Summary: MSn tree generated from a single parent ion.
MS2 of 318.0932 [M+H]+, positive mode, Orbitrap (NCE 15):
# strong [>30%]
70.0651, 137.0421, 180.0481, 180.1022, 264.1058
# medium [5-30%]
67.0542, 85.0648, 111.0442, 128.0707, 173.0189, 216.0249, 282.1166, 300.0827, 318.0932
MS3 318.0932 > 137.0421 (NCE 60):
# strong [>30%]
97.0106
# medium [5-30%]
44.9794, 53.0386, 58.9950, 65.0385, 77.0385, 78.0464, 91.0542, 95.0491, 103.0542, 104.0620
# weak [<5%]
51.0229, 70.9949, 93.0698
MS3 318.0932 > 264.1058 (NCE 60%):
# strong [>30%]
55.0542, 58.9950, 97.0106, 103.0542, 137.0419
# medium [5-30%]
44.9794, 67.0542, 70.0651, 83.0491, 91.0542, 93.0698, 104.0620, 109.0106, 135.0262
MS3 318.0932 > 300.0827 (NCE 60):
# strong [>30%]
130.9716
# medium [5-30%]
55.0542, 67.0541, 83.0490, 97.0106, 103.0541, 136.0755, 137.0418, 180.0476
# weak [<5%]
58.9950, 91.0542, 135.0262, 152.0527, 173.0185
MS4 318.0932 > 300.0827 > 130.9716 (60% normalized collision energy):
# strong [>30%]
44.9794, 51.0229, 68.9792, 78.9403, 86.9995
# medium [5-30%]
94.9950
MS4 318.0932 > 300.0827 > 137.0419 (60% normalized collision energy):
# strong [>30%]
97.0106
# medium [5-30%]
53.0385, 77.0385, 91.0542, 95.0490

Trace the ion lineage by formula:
C14H21ClNO3S+ -(C6H12ClNO3)-> C8H9S+
C14H21ClNO3S+ -(ClH3O)-> C14H18NO2S+
C14H21ClNO3S+ -(H2O)-> C14H19ClNO2S+ -(C9H15NO2)-> C5H4ClS+
C14H21ClNO3S+ -(H2O)-> C14H19ClNO2S+ -(C6H10ClNO2)-> C8H9S+
Q: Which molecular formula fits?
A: C14H20ClNO3S
Q: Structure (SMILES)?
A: O=C(NCCCCc1ccc(Cl)s1)C(O)C1(O)CCC1
